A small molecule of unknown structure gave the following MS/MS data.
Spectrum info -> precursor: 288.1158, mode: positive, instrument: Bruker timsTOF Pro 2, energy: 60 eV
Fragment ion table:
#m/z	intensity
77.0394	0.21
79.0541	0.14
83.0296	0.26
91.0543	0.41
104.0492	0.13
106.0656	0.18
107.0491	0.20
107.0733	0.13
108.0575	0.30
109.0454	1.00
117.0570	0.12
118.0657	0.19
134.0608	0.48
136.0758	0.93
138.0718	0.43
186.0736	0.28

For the [M+H]+ case the neutral comes to 288.1158 - 1.0073 = 287.1085 Da.
Entry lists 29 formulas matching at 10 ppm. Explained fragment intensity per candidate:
C12H15F2N3O3 +1.3 ppm, 100%
C8H14FN9S +2.9 ppm, 95%
C15H14FN3O2 +5.3 ppm, 95%
C12H18FN3O2S -6.5 ppm, 100%
C10H15ClFN7 +8.3 ppm, 95%
Candidate C12H15F2N3O3 preferred (+1.3 ppm, RDBE 6); candidates such as C12H18FN3O2S achieve the same coverage only with more heteroatom kinds.
Explaining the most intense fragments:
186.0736 C9H10F2NO+, loss of C3H6N2O2
138.0718 C8H9FN+, loss of C4H7FN2O3
136.0758 C8H10NO+, loss of C4H6F2N2O2
107.0491 C7H7O+, loss of C5H9F2N3O2
91.0543 C7H7+, loss of C5H9F2N3O3
Proposed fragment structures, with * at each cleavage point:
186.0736 *CNc1cccc(OC(F)F)c1C
136.0758 *CNc1cccc(O*)c1C
107.0491 *Oc1cccc(*)c1C
91.0543 *c1cccc(*)c1C
Record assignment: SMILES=c1(C)c(NCC(=O)NC(=O)NC)cccc1OC(F)F; formula=C12H15F2N3O3
